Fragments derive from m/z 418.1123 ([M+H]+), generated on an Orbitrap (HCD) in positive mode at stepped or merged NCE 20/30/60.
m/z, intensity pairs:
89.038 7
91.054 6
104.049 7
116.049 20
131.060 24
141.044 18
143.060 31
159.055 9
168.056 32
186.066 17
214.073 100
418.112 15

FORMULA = C19H14F3N5O3
SMILES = O=c1c2nnn(-c3ccccc3)c2ncn1CC(O)c1ccc(OC(F)(F)F)cc1
